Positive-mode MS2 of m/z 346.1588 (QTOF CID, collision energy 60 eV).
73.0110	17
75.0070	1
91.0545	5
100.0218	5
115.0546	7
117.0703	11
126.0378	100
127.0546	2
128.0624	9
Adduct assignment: [M+H]+
What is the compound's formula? C18H23N3O2S
Assigned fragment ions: 128.0624 C10H8+, 126.0378 C6H8NS+, 117.0703 C9H9+, 115.0546 C9H7+, 91.0545 C7H7+
Annotated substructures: urea; benzene ring; thiazole
What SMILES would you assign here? Cc1csc(C(C)NC(=O)NC2CCOC(c3ccccc3)C2)n1
